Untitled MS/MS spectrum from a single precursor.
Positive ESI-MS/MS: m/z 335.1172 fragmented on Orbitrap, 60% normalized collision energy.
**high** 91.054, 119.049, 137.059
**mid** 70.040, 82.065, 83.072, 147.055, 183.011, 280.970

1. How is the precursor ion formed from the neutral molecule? [M+H]+
2. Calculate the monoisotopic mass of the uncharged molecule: 334.1100
3. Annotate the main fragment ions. 183.011 C8H7O3S+, 119.049 C8H7O+, 91.054 C7H7+, 82.065 C5H8N+, 70.040 C2H4N3+
4. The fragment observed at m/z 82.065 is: C5H8N+
5. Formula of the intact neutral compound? C15H18N4O3S
6. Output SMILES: CC(=O)c1cccc(S(=O)(=O)N2CCC(n3nccn3)CC2)c1
